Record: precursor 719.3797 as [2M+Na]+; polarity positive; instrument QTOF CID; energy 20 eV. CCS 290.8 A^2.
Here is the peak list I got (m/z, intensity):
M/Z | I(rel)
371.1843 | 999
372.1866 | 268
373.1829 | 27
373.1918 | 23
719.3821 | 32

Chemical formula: C21H24N4O.
